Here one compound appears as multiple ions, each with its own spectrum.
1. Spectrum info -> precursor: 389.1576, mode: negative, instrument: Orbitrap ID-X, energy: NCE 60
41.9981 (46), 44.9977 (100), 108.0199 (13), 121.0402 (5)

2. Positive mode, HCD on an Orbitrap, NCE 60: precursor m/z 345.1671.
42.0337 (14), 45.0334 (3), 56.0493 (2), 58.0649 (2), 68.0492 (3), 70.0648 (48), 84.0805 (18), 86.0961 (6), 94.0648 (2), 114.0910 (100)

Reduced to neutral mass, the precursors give 344.1594 from 389.1576 as [M+HCOO]-; 344.1598 from 345.1671 as [M+H]+.
1. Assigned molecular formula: C16H20N6O3
2. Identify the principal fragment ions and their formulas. from the [M+H]+ precursor, 114.0910 C6H12NO+, 86.0961 C5H12N+, 84.0805 C5H10N+, 70.0648 C4H8N+, 42.0337 C2H4N+
3. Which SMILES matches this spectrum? NC(=O)c1ccc(C(=O)Nc2cnn(CCN3CCOCC3)c2)nc1
